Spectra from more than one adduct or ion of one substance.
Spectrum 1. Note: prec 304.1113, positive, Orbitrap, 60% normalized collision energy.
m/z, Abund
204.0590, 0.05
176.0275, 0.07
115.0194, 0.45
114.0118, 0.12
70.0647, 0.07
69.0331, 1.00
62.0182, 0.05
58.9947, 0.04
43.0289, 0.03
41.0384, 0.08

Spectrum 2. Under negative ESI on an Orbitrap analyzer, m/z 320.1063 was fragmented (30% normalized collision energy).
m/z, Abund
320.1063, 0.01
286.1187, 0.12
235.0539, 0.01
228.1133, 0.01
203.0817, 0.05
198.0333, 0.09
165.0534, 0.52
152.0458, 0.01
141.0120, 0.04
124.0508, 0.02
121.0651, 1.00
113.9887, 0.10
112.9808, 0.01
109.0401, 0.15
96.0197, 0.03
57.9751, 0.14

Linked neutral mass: 321.1146 from 304.1113 as [M+H-H2O]+, 321.1136 from 320.1063 as [M-H]-
{"formula": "C15H19N3O3S", "fragments": "from the [M+H-H2O]+ precursor, 204.0590 C10H10N3S+, 115.0194 C3H5N3S+, 114.0118 C3H4N3S+, 69.0331 C4H5O+, 41.0384 C3H5+", "name": "N-({2-[(2,6-dimethylphenoxy)acetyl]hydrazino}carbothioyl)cyclopropanecarboxamide", "smiles": "Cc1cccc(C)c1OCC(=O)NNC(=S)NC(=O)C1CC1"}
